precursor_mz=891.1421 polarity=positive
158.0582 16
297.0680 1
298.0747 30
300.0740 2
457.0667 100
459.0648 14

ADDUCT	[2M+Na]+
FORMULA	C20H19FN2O4S2
PRECURSOR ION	C40H38F2N4NaO8S4+
FRAGMENTS	158.0582 C8H9NNaO+
SMILES	COc1ccccc1N(CC(=O)NCc1cccs1)S(=O)(=O)c1ccc(F)cc1
INSTRUMENT	Bruker timsTOF Pro 2
COLLISION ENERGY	20/40/60 eV combined
CCS	284.8
